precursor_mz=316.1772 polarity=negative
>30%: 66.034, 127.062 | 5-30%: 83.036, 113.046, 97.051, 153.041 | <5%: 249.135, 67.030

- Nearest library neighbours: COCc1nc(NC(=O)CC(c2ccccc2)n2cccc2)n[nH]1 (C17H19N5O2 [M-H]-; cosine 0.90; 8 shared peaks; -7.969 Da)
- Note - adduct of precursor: [M-H]-
- Which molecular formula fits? C16H23N5O2
- What's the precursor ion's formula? C16H22N5O2-
- What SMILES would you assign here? COCc1nc(NC(=O)CC2(n3cccc3)CCCCC2)n[nH]1
- Instrument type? Orbitrap ID-X
- Which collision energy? 60% (normalized)
